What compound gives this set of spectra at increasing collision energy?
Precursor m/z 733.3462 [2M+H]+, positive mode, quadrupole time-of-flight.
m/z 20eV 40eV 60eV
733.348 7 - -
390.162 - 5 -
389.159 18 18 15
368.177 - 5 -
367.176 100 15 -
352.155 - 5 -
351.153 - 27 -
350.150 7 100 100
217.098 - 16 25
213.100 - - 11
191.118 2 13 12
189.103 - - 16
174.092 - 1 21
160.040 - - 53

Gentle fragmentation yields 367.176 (C20H23N4O3+) as the main ion, while stronger fragmentation makes 350.150 (C20H20N3O3+) the main ion.
Identify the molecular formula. C20H22N4O3. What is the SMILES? CC(=O)Nc1cccc2c1CCN(C(=O)Nc1ccc(C)c(C(N)=O)c1)C2.
